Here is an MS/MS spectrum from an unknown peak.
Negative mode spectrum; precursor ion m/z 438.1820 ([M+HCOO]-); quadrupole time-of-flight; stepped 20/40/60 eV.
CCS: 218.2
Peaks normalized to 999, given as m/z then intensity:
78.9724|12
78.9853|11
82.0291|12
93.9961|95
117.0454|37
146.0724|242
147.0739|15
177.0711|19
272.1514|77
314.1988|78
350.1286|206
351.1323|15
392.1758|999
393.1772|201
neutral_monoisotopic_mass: 393.1835
Peak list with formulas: 392.1758 C18H26N5O3S-; 350.1286 C15H20N5O3S-; 146.0724 C8H8N3-
Formula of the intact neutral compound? C18H27N5O3S
What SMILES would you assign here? S(C)(=O)(=O)N1CCN(CC(=O)NCc2nc3ccccc3n2C(C)C)CC1
Which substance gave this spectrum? 2-(4-methanesulfonylpiperazin-1-yl)-N-{[1-(propan-2-yl)-1H-1,3-benzodiazol-2-yl]methyl}acetamide
